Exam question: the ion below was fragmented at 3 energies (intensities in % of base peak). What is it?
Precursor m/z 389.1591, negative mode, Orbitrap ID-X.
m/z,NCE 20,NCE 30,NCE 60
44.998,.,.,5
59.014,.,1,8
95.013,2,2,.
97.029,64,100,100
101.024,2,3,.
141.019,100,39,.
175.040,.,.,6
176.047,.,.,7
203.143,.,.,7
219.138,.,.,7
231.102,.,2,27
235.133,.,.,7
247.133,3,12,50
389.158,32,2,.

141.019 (C6H5O4-) dominates at low energy and 97.029 (C5H5O2-) at high energy.
Which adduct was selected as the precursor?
[M-H]-
Label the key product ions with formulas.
247.133 C15H19O3-; 231.102 C14H15O3-; 141.019 C6H5O4-; 97.029 C5H5O2-
Proposed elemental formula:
C21H26O7
From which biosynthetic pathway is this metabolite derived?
Terpenoids > Sesquiterpenoids
Annotated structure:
CC1(C)CCCC2(C)C1C(OC(=O)C=CC=CC(=O)O)C=C1COC(=O)C12O
